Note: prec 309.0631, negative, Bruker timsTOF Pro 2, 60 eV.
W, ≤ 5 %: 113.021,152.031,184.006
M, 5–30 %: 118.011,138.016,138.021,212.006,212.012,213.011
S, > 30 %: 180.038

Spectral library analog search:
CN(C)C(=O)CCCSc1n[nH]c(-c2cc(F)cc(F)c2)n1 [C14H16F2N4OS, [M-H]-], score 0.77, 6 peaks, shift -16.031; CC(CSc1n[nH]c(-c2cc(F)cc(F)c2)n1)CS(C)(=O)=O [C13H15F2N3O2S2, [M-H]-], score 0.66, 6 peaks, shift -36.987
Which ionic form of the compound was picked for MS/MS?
[M-H]-
Give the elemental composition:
C13H12F2N4OS
Main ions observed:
180.038 C8H4F2N3-, 113.021 C6H3F2-
Predicted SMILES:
CN1CCC(Sc2n[nH]c(-c3cc(F)cc(F)c3)n2)C1=O
